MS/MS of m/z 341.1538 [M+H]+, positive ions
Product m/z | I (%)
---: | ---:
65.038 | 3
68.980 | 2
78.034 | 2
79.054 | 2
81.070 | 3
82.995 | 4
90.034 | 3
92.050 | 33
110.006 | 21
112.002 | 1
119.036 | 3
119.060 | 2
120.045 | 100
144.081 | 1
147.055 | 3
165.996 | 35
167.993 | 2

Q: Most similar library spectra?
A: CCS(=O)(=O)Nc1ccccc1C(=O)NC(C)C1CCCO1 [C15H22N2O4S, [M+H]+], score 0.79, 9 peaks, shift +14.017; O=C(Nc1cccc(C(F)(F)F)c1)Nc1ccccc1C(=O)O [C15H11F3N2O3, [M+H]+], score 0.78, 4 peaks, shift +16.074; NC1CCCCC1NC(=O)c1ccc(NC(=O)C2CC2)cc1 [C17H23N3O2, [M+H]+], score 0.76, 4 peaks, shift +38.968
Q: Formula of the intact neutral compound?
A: C16H24N2O4S
Q: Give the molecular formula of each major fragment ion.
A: 165.996 C7H4NO2S+, 120.045 C7H6NO+, 92.050 C6H6N+
Q: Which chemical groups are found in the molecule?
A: amide; alcohol; aniline nitrogen; sulfonamide; benzene ring
Q: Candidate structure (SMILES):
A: N(c1ccccc1C(=O)NC1CC(O)C1(C)C)S(=O)(=O)CCC
Q: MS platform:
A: Bruker timsTOF Pro 2
Q: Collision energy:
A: 60 eV
Q: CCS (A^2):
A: 181.8
